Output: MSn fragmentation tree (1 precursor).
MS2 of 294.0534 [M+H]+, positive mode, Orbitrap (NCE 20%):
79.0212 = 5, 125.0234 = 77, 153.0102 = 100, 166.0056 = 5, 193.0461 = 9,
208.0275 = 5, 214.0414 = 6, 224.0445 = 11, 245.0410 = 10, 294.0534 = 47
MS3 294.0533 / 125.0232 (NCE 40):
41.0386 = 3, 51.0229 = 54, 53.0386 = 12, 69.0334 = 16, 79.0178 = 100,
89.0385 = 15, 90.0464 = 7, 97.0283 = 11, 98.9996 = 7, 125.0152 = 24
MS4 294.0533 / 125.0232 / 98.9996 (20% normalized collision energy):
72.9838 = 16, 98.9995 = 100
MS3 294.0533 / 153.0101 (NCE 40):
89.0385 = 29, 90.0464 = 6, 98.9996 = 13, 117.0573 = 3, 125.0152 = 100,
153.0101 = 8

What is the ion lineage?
C14H13ClNO4+, minus C8H8ClNO gives C6H5O3+
C14H13ClNO4+, minus C6H7NO3 gives C8H6ClO+
{"formula": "C14H12ClNO4", "smiles": "Cc1cc(Cl)ccc1C(=O)NCc1ccc(C(=O)O)o1", "name": "5-{[(4-chloro-2-methylphenyl)formamido]methyl}furan-2-carboxylic acid"}
